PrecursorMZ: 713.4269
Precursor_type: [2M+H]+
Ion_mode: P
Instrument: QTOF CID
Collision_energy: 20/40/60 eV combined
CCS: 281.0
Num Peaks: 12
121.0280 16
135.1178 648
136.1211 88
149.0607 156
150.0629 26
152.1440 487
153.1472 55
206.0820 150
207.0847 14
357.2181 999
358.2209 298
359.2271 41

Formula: C21H28N2O3
Fragments: 357.2181 C21H29N2O3+, 206.0820 C11H12NO3+, 152.1440 C10H18N+, 149.0607 C9H9O2+, 135.1178 C10H15+
Groups: amide; benzene ring
Smiles: CCOc1ccc(C(=O)NCC(=O)NC23CC4CC(CC(C4)C2)C3)cc1
